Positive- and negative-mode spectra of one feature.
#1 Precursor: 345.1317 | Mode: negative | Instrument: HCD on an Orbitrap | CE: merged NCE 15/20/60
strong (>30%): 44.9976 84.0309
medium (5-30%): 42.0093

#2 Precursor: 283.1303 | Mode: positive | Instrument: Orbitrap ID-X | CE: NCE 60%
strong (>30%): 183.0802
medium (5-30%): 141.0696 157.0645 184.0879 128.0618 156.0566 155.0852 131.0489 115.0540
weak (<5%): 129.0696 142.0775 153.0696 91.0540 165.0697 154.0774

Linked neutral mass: 300.1335 from 345.1317 as [M+HCOO]-; 300.1336 from 283.1303 as [M+H-H2O]+
Which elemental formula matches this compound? C14H16N6O2. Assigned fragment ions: from the [M+H-H2O]+ precursor, 183.0802 C13H11O+, 157.0645 C11H9O+, 155.0852 C12H11+, 141.0696 C11H9+, 128.0618 C10H8+. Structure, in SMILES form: CC(O)c1ccc(-c2ccc(CNn3nnnc3N)o2)cc1.
